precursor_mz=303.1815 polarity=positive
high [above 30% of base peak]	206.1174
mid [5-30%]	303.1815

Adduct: [M+H]+. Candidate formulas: C16H22N4O2 (-0.2 ppm), C13H26ClF3N2 (+1.9 ppm), C13H23FN4O3 (-4.0 ppm), C15H26O6 (+4.3 ppm); 11 CHNOPSFCl formulas within 5 ppm. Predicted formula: C16H22N4O2. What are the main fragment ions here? 206.1174 C12H16NO2+. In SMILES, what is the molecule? COc1cc2c(cc1OC)CN(Cc1nnc(C)n1C)CC2. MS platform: Orbitrap ID-X. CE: NCE 20.
